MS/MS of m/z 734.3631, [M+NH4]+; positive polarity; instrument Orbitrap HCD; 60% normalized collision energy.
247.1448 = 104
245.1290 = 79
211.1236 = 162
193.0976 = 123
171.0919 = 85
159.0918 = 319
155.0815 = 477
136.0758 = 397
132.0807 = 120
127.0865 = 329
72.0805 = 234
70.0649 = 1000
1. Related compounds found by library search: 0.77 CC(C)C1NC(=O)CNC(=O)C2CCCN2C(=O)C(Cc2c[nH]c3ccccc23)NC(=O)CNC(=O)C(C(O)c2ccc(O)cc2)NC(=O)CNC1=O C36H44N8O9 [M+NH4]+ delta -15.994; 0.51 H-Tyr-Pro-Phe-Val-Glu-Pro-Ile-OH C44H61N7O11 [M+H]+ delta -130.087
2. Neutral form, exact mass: 716.3282
3. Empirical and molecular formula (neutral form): C36H44N8O8
4. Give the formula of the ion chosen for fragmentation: C36H48N9O8+
5. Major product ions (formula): 159.0918 C10H11N2+, 136.0758 C8H10NO+, 132.0807 C9H10N+, 72.0805 C4H10N+, 70.0649 C4H8N+
6. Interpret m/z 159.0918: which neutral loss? C26H37N7O8
7. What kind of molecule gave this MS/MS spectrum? Organic acids and derivatives > Carboxylic acids and derivatives > Amino acids, peptides, and analogues
8. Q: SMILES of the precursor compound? CC(C)C1NC(=O)CNC(=O)C2CCCN2C(=O)C(Cc2c[nH]c3ccccc23)NC(=O)CNC(=O)C(Cc2ccc(O)cc2)NC(=O)CNC1=O
9. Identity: Cyclo(glycyltryptophylprolylglycylvalylglycyltyrosyl)
